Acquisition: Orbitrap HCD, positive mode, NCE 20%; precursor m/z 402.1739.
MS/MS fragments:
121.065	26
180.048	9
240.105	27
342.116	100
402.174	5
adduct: [M+H]+
precursor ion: C22H28NO4S+
diagnostic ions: 121.065 = methoxybenzyl
formula: C22H27NO4S
groups: ester; amide; methoxy; benzene ring; thiophene
smiles: CCCOC(=O)c1c(NC(=O)CCc2ccc(OC)cc2)sc2c1CCCC2
